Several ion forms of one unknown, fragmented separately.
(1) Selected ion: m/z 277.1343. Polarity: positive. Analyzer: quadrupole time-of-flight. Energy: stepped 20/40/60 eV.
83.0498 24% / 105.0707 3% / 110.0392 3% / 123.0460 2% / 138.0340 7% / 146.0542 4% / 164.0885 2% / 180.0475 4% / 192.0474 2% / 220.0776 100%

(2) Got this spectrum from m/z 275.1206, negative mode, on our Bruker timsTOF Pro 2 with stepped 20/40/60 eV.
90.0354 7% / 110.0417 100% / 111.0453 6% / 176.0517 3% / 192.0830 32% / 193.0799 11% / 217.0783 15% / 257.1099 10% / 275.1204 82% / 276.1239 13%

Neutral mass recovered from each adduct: 276.1270 from 277.1343 as [M+H]+, 276.1279 from 275.1206 as [M-H]-.
formula	C15H17FN2O2
fragments	from the [M-H]- precursor, 257.1099 C15H14FN2O-, 217.0783 C12H10FN2O-, 193.0799 C10H10FN2O-, 192.0830 C11H11FNO-, 110.0417 C6H5FN-
smiles	CC1CC1C(=O)Nc1ccc(F)cc1C(=O)NC1CC1
